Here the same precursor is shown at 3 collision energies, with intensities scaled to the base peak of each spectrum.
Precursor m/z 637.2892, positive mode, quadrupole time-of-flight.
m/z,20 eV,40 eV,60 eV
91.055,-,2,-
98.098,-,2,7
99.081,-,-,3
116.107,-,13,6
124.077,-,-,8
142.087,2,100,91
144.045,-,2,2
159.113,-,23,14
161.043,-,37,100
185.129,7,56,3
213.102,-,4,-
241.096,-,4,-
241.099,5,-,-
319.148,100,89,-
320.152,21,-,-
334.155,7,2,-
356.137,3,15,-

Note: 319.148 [C17H23N2O2S+] is the top peak at low CE, replaced by 161.043 [C10H9S+] once the energy is high.
- Which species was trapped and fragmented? [2M+H]+
- Empirical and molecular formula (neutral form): C17H22N2O2S
- 2D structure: CC(NC(=O)N1CCC(CO)CC1)c1csc2ccccc12
- Name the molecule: N-[1-(1-benzothiophen-3-yl)ethyl]-4-(hydroxymethyl)piperidine-1-carboxamide
